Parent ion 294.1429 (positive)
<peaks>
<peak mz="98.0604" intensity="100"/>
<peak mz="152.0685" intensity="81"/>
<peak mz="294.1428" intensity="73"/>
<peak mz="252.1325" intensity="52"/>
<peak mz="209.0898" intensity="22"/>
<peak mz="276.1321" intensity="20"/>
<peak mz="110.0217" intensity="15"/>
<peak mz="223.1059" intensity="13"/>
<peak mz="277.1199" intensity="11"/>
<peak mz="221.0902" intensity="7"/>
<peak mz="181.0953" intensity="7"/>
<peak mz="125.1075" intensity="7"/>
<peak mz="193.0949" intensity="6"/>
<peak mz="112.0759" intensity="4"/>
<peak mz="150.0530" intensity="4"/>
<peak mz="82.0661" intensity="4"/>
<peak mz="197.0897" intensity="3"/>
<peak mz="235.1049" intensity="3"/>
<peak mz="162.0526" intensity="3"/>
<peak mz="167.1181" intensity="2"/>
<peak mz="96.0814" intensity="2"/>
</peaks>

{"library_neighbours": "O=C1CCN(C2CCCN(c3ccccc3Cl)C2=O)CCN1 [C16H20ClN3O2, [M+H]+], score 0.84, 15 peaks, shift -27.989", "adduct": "[M+H]+", "neutral_mass": "293.1351", "formula": "C12H18F3N3O2", "neutral_losses": "H2O (water) to 276.1321", "groups": "lactam; tertiary amine; trifluoromethyl", "smiles": "O=C1CCN(C2CCCN(CC(F)(F)F)C2=O)CCN1", "instrument": "Bruker timsTOF Pro 2", "collision_energy": "20/40/60 eV combined", "ccs": "163.3"}
